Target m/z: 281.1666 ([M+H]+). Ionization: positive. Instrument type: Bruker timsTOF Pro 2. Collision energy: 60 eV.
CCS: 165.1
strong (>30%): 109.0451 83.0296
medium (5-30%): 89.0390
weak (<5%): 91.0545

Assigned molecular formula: C15H21FN2O2. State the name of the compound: 1-(4-{[(5-fluoro-2-methoxyphenyl)methyl]amino}piperidin-1-yl)ethan-1-one. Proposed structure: COc1ccc(F)cc1CNC1CCN(C(C)=O)CC1.
